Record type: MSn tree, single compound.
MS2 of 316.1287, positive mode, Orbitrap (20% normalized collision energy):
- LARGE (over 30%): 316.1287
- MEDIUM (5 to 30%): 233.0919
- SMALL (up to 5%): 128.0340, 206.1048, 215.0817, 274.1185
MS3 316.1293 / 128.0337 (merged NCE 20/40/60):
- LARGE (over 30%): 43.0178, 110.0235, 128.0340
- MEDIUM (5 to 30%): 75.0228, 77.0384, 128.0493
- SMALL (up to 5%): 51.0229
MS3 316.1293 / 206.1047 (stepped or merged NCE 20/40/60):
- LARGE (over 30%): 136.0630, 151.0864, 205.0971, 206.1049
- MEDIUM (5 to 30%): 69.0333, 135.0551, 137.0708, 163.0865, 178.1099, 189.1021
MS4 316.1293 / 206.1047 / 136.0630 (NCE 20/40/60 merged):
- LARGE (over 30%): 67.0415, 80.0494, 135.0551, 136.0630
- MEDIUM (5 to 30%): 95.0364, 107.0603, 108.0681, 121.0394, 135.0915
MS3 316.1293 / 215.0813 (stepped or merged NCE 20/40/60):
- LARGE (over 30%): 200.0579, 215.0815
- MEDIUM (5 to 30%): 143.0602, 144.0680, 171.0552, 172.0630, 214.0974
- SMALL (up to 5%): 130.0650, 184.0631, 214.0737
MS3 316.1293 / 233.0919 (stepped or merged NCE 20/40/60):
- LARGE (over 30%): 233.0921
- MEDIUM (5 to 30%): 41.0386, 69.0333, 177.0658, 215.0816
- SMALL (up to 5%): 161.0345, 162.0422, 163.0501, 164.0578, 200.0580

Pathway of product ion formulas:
C16H18N3O4+, minus C5H4NO2 gives C11H14N2O2+, minus C4H6O gives C7H8N2O+
C16H18N3O4+, minus C4H7NO2 gives C12H11N2O2+
C16H18N3O4+, minus C4H5NO gives C12H13N2O3+
- Determine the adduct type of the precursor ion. [M+H]+
- What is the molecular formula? C16H17N3O4
- Which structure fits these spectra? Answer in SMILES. COc1cc(NC(=O)c2cc(C)on2)ccc1N1CCCC1=O
